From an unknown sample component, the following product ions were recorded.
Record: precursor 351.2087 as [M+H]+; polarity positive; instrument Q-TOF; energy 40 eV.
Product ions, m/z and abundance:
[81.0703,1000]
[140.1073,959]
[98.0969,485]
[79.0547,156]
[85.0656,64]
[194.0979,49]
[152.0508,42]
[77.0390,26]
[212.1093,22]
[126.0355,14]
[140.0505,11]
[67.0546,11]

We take [M+H]+, so the intact neutral weighs 351.2087 - 1.0073 = 350.2014 Da.
Of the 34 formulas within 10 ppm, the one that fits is C19H27FN2O3 (+2.4 ppm, RDBE 7).
The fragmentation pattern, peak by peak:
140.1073 C8H14NO+, loss of C11H14FNO2
98.0969 C6H12N+, loss of C13H16FNO3
85.0656 C5H9O+, loss of C14H19FN2O2
81.0703 C6H9+, loss of C13H19FN2O3
79.0547 C6H7+, loss of C13H21FN2O3
Likely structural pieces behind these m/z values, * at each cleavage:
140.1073 *C1CCC(NC(C)=O)CC1
85.0656 *CC1CCCO1
81.0703 *C1CCC(*)CC1
79.0547 *C1CCC(*)CC1
The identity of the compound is C1(NC(C)=O)CCC(Nc2cc(F)ccc2OCC2CCCO2)CC1, formula C19H27FN2O3.
